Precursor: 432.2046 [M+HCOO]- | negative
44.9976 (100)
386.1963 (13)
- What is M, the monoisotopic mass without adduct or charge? 387.2059
- Candidate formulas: C23H25N5O (+1.3 ppm), C13H34N5O4PS (-1.3 ppm), C15H26F5N5O (+1.7 ppm), C18H25F4N5 (+4.6 ppm); 31 CHNOPSFCl formulas within 5 ppm
- What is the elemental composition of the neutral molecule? C23H25N5O
- Detected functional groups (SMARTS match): amide; aniline nitrogen; benzene ring; piperazine
- SMILES: Cc1ccc(Nc2ccc(N3CCN(C(=O)Cc4ccccc4)CC3)nn2)cc1
- Which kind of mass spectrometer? Orbitrap ID-X
- Collision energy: NCE 20
